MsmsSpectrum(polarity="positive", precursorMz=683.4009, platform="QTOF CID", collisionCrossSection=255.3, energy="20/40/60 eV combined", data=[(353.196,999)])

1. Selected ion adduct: [2M+Na]+
2. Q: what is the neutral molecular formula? C18H26N4O2
3. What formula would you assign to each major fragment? 353.196 C18H26N4NaO2+
